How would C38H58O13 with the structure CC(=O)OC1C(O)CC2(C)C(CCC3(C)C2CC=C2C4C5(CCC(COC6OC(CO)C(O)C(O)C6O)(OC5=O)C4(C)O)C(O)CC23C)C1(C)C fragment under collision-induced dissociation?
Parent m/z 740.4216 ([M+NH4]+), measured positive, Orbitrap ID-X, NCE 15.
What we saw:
**ABUNDANT** 187.1484 [C14H19+]	447.2902 [C30H39O3+]	465.3000 [C30H41O4+]	483.3108 [C30H43O5+]	525.3225 [C32H45O6+]	531.3303 [C31H47O7+]	543.3318 [C32H47O7+]	561.3423 [C32H49O8+]
**LESS ABUNDANT** 107.0490 [C7H7O+]	253.1438 [C14H21O4+]	429.2791	501.3219 [C30H45O6+]
